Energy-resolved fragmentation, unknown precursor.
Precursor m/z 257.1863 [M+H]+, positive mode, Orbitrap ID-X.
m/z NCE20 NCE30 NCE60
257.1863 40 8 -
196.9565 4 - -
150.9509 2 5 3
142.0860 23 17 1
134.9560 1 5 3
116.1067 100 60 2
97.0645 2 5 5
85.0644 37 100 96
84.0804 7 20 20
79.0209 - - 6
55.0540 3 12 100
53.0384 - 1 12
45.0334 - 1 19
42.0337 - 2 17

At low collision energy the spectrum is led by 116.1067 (C6H14NO+); at high energy, 55.0540 (C4H7+) takes over.
FORMULA: C13H24N2O3
SMILES: COC1CC(N(C)C(=O)NCC2CCCOC2)C1
